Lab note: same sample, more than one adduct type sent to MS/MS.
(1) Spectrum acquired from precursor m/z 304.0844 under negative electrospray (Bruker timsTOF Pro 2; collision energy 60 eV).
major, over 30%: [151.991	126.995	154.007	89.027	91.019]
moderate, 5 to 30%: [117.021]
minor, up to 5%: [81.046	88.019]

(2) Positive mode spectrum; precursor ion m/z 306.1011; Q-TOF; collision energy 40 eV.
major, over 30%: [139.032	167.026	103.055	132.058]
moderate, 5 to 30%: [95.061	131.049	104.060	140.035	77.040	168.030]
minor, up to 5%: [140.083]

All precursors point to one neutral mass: 305.0917 from 304.0844 as [M-H]-, 305.0938 from 306.1011 as [M+H]+.
Q: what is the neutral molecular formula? C15H16ClN3O2. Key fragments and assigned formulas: from the [M-H]- precursor, 154.007 C7H5ClNO-; 151.991 C7H3ClNO-; 126.995 C6H4ClO-; 91.019 C6H3O-; 81.046 C4H5N2-. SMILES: C(=O)(Cn1cc(C)cn1)NC1CCOc2c(Cl)cccc21.
